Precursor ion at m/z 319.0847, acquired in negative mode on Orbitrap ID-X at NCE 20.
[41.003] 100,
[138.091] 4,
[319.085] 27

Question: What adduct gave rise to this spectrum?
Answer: [M-H]-
Question: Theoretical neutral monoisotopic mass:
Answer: 320.0928
Question: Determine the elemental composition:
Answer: C16H17ClN2O3
Question: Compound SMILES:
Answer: CC1(NC(=O)c2cc(-c3cccc(Cl)c3)no2)CCOCC1
